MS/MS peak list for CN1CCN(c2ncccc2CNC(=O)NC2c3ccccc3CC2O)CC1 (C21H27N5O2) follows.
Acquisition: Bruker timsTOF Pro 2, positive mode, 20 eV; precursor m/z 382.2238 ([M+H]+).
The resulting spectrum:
{233.1401, 999} C12H17N4O+
{382.2239, 316} C21H28N5O2+
{178.1342, 86} C10H16N3+
{190.1339, 73} C11H16N3+
{176.0822, 29} C9H10N3O+
